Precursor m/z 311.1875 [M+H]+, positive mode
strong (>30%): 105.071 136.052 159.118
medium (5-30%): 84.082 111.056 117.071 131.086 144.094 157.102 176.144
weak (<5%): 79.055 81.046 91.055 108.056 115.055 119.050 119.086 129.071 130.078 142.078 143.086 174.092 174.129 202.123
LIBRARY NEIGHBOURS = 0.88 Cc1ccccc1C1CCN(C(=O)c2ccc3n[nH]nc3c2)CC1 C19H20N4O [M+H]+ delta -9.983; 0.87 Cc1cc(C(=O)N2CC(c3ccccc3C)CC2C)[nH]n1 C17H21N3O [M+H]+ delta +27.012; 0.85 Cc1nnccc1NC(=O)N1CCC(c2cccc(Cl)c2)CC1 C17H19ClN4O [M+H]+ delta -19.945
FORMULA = C18H22N4O
DIAGNOSTIC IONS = 84.082 = tetrahydropyridinium (piperidine type)
NAME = 4-(2-methylphenyl)-N-(3-methylpyridazin-4-yl)piperidine-1-carboxamide
SMILES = Cc1ccccc1C1CCN(C(=O)Nc2ccnnc2C)CC1
INSTRUMENT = Bruker timsTOF Pro 2
COLLISION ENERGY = 40 eV
CCS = 185.4
